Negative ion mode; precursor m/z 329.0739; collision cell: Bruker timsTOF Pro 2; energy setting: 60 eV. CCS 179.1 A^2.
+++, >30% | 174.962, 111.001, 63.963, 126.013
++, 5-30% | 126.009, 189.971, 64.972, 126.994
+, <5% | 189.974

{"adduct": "[M-H]-", "neutral_mass": "330.0805", "formula": "C14H19ClN2O3S", "precursor_ion": "C14H18ClN2O3S-", "smiles": "CC(=O)N1CCC(CNS(=O)(=O)c2cccc(Cl)c2)CC1"}
